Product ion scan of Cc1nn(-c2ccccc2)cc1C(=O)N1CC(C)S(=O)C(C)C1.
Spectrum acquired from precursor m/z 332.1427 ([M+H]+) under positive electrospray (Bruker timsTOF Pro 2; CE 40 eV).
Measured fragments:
<mz>116.0502 144.0452 158.0845 159.0925 185.0717 203.0824 226.0991 242.1295</mz>
<intensity>3 7 5 5 100 4 2 4</intensity>
<ann>"" "" "C10H10N2+" "C10H11N2+" "C11H9N2O+" "" "C13H12N3O+" "C14H16N3O+"</ann>
Ion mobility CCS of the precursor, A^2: 180.5
